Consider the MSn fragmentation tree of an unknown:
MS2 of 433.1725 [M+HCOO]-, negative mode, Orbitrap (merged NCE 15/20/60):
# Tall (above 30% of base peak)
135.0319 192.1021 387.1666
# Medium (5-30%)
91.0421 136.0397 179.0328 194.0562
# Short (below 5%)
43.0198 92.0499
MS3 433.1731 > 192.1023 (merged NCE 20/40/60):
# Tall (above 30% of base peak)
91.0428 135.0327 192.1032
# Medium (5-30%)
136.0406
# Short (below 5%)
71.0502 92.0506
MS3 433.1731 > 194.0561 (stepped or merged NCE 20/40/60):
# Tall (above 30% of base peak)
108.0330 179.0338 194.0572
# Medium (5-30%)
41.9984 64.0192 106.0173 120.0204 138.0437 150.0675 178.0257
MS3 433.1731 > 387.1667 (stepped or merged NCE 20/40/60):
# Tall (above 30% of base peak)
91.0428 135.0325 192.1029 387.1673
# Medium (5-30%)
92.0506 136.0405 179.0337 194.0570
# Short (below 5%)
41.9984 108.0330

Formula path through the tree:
C20H25N4O7- -(C9H11N3O5)-> C11H14NO2-
C20H25N4O7- -(C12H17NO4)-> C8H8N3O3-
C20H25N4O7- -(CH2O2)-> C19H23N4O5-
FORMULA	C19H24N4O5
SMILES	C(=O)(NCC(=O)Nc1ccc(C(=O)OCCCC)cc1)c1cn(C)nc1OC
